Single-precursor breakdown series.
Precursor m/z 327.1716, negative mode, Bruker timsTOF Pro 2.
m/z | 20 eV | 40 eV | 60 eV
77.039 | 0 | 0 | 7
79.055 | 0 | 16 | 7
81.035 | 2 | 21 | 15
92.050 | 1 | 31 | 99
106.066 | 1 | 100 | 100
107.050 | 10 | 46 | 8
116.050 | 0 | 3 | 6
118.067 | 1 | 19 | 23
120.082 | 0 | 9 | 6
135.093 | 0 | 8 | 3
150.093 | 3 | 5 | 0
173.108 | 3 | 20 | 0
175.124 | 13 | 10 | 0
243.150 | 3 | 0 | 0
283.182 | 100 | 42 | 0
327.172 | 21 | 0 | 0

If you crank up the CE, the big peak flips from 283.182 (C18H23N2O-) to 106.066 (C7H8N-).
ADDUCT	[M-H]-
FRAGMENTS	283.182 C18H23N2O-, 175.124 C11H15N2-, 173.108 C11H13N2-, 118.067 C8H8N-, 107.050 C7H7O-, 106.066 C7H8N-, 92.050 C6H6N-, 81.035 C5H5O-
FORMULA	C19H24N2O3
SMILES	Cc1cc(C(C)N2CCN(c3ccccc3)C(C)C2)oc1C(=O)O
